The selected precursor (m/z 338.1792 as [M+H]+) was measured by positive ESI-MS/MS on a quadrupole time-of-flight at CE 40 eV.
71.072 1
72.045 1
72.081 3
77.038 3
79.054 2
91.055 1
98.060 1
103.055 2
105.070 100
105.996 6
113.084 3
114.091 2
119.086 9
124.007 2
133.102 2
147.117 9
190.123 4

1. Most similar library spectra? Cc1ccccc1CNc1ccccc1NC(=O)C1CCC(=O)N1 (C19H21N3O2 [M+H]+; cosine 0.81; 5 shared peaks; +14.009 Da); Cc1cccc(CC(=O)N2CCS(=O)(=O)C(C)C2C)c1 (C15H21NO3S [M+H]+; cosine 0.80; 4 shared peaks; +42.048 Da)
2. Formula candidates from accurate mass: C15H28FNO4S (-1.1 ppm), C18H27NO3S (+2.3 ppm), C16H29F2NS2 (+2.9 ppm), C16H24FN5S (-5.1 ppm), C16H26F3NOS (+9.5 ppm); 29 CHNOPSFCl formulas within 10 ppm
3. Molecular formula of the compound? C18H27NO3S
4. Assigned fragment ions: 190.123 C12H16NO+, 147.117 C11H15+, 119.086 C9H11+, 113.084 C6H11NO+, 105.996 C2H4NO2S+
5. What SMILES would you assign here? Cc1ccc(C(C)(C)CNC(=O)CS(=O)(=O)C2CCCC2)cc1
